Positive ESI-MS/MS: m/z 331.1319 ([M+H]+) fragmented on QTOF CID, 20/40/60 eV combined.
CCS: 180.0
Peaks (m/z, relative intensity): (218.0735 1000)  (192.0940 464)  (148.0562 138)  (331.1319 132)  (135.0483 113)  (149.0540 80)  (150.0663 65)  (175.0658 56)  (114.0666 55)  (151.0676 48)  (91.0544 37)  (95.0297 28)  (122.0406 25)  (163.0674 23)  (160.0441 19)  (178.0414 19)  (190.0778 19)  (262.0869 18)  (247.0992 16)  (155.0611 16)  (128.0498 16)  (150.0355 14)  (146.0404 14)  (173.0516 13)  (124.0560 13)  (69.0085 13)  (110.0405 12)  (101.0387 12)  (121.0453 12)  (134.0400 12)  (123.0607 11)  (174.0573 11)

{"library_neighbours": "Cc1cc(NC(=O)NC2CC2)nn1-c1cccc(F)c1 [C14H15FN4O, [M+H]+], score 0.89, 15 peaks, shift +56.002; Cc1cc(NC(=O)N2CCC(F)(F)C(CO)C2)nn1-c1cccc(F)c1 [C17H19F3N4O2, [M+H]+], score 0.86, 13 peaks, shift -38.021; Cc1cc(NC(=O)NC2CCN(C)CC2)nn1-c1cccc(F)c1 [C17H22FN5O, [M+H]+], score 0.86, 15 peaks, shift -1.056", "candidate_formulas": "C17H19ClN4O (-0.3 ppm), C10H18F4N6S (-1.1 ppm), C15H15FN6O2 (+1.7 ppm), C22H18O3 (-2.9 ppm), C15H18N6OS (-5.0 ppm); 64 CHNOPSFCl formulas within 10 ppm", "formula": "C15H15FN6O2", "precursor_ion": "C15H16FN6O2+", "rdbe": "11", "groups": "urea, benzene ring, pyrazole, aryl fluoride", "smiles": "Cc1nc(CNC(=O)Nc2cc(C)n(-c3cccc(F)c3)n2)no1", "name": "3-[1-(3-fluorophenyl)-5-methyl-1H-pyrazol-3-yl]-1-[(5-methyl-1,2,4-oxadiazol-3-yl)methyl]urea"}
